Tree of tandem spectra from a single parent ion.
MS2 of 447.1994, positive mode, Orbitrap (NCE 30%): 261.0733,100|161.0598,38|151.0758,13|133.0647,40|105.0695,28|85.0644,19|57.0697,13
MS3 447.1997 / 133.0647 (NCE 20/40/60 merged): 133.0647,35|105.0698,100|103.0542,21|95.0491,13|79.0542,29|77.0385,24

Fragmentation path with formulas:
C22H32NaO8+, minus C13H23NaO7 gives C9H9O+
Question: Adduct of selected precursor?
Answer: [M+Na]+
Question: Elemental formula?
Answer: C22H32O8
Question: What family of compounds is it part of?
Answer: Monoterpenoids
Question: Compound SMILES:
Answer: CC(=O)OC1CC2C(COC(=O)CC(C)C)=COC(OC(=O)CC(C)C)C2C12CO2
Question: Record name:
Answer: Didrovaltrate
Question: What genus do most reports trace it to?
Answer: Valeriana
